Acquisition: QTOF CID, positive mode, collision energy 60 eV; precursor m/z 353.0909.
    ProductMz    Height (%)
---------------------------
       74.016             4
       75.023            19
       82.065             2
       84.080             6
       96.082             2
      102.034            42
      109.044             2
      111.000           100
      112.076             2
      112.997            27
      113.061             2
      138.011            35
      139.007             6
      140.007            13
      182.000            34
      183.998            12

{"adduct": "[M+H]+", "neutral_mass": "352.0826", "fragments": "182.000 C8H5ClNO2+; 138.011 C7H5ClN+; 102.034 C7H4N+; 84.080 C5H10N+; 75.023 C6H3+; 74.016 C6H2+", "formula": "C16H17ClN2O5", "rdbe": "9", "name": "methyl 1-[2-(6-chloro-2-oxo-2,3-dihydro-1,3-benzoxazol-3-yl)acetyl]piperidine-4-carboxylate", "smiles": "O=C(OC)C1CCN(C(=O)Cn2c(=O)oc3cc(Cl)ccc32)CC1"}
